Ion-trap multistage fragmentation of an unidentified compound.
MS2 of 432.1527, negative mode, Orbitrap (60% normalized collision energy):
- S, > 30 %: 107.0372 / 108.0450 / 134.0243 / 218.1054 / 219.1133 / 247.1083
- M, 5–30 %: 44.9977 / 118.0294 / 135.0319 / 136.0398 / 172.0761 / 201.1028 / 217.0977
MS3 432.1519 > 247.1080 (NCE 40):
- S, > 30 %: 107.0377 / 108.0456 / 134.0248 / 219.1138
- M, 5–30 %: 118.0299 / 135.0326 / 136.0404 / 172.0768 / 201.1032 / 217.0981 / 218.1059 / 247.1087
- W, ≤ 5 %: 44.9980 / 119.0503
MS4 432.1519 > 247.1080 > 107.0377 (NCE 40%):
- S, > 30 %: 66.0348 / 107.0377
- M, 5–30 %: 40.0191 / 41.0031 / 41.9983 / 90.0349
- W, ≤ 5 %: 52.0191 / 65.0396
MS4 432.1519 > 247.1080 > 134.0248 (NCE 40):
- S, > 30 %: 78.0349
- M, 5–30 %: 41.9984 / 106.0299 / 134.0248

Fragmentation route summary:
C19H22N5O7- -(C6H7N3O4)-> C13H15N2O3- -(C7H10NO2)-> C6H5NO-
C19H22N5O7- -(C6H7N3O4)-> C13H15N2O3- -(C6H11NO)-> C7H4NO2-
ADDUCT: [M+HCOO]-
FORMULA: C18H21N5O5
SMILES: c12cc(NC(=O)C3CCN(C(=O)NCc4nc(C)no4)CC3)ccc1OCO2
